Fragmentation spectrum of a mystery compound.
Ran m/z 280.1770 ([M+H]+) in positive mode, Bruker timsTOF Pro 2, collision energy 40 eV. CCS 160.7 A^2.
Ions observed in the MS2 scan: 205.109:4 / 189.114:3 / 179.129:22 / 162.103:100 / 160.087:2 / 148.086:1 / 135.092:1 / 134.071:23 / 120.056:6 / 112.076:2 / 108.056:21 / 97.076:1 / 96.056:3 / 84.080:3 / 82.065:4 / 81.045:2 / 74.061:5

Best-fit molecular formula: C13H21N5O2. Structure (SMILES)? C1C(NC(=O)C(N)COC)CCCN1c1cccnn1.
